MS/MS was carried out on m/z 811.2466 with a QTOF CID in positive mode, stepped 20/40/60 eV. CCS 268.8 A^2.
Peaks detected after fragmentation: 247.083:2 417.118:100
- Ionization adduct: [2M+Na]+
- Neutral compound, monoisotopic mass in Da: 394.1277
- Elemental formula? C20H18N4O5
- double_bond_equivalents: 14
- Write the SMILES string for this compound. Cc1ccc(-c2nn(-c3ccccc3)cc2C(=O)OCC(=O)N2CCNC2=O)o1
